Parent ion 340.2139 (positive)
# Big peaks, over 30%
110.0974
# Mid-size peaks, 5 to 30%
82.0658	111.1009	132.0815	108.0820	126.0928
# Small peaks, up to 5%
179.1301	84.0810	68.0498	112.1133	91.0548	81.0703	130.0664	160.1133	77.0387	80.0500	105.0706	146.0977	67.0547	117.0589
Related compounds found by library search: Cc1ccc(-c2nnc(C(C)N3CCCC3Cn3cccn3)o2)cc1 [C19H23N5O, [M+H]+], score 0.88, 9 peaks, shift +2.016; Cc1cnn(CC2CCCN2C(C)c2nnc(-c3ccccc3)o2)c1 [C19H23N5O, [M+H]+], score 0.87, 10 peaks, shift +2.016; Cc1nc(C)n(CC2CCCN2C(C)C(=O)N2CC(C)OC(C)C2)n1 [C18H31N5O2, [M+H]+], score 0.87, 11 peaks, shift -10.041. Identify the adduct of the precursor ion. [M+H]+. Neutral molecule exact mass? 339.2059. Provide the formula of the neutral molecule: C19H25N5O. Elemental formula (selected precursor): C19H26N5O+. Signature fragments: 91.0548 = benzyl/tropylium. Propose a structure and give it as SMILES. C(C)(C(=O)N1CCc2ccccc2C1)N1CCCC1Cn1cncn1. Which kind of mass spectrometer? Bruker timsTOF Pro 2. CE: 60 eV. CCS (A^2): 181.8.
